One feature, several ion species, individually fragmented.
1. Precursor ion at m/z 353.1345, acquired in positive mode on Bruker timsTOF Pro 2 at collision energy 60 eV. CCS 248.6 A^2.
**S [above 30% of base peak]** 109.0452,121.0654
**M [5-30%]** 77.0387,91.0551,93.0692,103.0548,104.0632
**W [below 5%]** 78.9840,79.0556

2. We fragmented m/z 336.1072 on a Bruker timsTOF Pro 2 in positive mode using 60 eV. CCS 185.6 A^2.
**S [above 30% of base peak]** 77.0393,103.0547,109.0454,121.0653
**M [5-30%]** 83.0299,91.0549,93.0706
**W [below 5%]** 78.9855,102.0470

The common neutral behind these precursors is 335.1007 from 353.1345 as [M+NH4]+; 335.0999 from 336.1072 as [M+H]+.
Q: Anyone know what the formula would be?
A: C17H18FNO3S
Q: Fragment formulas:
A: from the [M+H]+ precursor, 121.0653 C8H9O+, 109.0454 C7H6F+, 103.0547 C8H7+
Q: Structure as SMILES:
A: CC(NC(=O)Cc1cccc(F)c1)c1ccc(S(C)(=O)=O)cc1
Q: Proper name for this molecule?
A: 2-(3-fluorophenyl)-N-[1-(4-methanesulfonylphenyl)ethyl]acetamide
